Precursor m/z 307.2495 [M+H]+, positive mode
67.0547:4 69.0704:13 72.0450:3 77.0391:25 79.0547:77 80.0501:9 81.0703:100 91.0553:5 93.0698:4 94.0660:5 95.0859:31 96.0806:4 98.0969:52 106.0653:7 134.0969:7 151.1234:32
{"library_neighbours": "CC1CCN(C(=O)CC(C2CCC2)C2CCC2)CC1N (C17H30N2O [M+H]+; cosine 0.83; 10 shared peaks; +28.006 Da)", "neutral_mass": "306.2420", "candidate_formulas": "C17H30N4O (+0.9 ppm), C14H31FN4O2 (-2.9 ppm), C16H34O5 (+5.2 ppm); 7 CHNOPSFCl formulas within 10 ppm", "formula": "C17H30N4O", "diagnostic_ions": "69.0704 = prenyl cation", "smiles": "CC(C)=CCCC(C)NC1CCCCC1n1cc(CO)nn1", "instrument": "Bruker timsTOF Pro 2", "collision_energy": "60 eV", "ccs": "177.0"}
